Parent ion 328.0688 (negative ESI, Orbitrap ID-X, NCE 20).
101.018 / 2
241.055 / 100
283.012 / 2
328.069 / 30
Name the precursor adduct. [M-H]-. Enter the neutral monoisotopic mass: 329.0769. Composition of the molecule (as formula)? C15H15N5S2. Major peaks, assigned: 241.055 C12H9N4S-. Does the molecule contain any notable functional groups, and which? benzene ring; thiophene; pyrimidine. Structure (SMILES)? CCNC(=S)NNc1ncnc2scc(-c3ccccc3)c12.
